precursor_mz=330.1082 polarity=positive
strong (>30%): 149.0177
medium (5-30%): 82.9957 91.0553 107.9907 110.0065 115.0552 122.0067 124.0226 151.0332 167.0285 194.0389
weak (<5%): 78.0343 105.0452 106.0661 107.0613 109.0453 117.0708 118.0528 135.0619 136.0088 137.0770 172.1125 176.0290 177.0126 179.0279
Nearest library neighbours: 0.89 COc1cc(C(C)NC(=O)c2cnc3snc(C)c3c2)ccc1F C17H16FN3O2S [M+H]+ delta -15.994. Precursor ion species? [M+H]+. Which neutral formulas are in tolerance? C17H16FN3OS (+3.4 ppm), C17H11N7O (-4.8 ppm), C10H17F2N3O7 (-7.7 ppm), C19H17ClFNO (+8.1 ppm), C10H13F2N9S (+8.1 ppm); 62 CHNOPSFCl formulas within 10 ppm. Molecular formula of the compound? C17H16FN3OS. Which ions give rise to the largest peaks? 194.0389 C8H8N3OS+, 179.0279 C8H7N2OS+. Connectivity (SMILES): Cc1ccc(C(C)NC(=O)c2cnc3snc(C)c3c2)cc1F. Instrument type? Bruker timsTOF Pro 2. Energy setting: 60 eV. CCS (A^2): 185.9.
